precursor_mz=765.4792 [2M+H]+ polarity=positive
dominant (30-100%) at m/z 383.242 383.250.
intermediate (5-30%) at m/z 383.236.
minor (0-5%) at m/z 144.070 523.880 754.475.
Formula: C22H30N4O2
Precursor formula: C44H61N8O4+
MS2 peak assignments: 144.070 C9H8N2+
Best-matching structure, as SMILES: CC(=O)NC1(C(=O)N2CCCC(Cn3cnc4ccccc43)C2)CCCCC1
MS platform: Bruker timsTOF Pro 2
Which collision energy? 20 eV
Collision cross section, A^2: 278.3
